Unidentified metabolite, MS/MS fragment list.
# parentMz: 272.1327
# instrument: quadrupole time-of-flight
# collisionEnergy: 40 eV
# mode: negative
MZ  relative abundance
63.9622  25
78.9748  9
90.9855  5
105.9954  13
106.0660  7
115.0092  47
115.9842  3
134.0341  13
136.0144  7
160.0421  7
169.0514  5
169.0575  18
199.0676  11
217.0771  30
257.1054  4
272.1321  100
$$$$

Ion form [M-H]-; neutral M computed as 272.1327 + 1.0073 = 273.1400.
With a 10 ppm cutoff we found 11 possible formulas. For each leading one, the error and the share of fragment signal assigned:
C13H23NO3S +0.4 ppm, 71%
C11H17F2N5O -0.5 ppm, 69%
C10H22ClF2N3O -7.2 ppm, 40%
C11H22F3NOS +9.4 ppm, 38%
Alternative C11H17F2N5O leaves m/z 63.9622 unexplained; C13H23NO3S annotates it as O2S-.
C13H23NO3S was retained as the molecular formula: +0.4 ppm, RDBE 3, best fragment agreement.
Fragment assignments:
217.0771 C9H15NO3S-, loss of C4H7
160.0421 C6H10NO2S-, loss of C7H12O
115.0092 C4H5NOS-, loss of C9H17O2
106.0660 C7H8N-, loss of C6H14O3S
105.9954 C2H4NO2S-, loss of C11H18O
90.9855 C2H3O2S-, loss of C11H19NO
63.9622 O2S-, loss of C13H22NO
In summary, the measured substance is O=S(=O)(CC1CC1)NC1CCOC2(CCCC2)C1, of composition C13H23NO3S.
